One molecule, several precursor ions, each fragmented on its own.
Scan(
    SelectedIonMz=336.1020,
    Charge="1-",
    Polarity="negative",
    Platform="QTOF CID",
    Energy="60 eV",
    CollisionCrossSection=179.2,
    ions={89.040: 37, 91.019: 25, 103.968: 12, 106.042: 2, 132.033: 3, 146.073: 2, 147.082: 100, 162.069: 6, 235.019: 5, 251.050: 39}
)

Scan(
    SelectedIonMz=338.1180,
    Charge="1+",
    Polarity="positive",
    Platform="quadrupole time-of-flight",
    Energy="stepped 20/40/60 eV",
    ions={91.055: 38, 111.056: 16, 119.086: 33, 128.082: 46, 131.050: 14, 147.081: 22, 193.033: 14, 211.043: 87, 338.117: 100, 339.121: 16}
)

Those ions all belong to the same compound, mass 337.1093 from 336.1020 as [M-H]-; 337.1107 from 338.1180 as [M+H]+.
1. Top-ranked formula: C15H19N3O4S
2. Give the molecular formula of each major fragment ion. from the [M+H]+ precursor, 211.043 C10H11O3S+, 147.081 C10H11O+, 128.082 C5H10N3O+, 119.086 C9H11+, 91.055 C7H7+
3. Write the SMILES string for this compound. CCCc1nnc(NS(=O)(=O)c2cccc3c2OC(C)(C)C3)o1
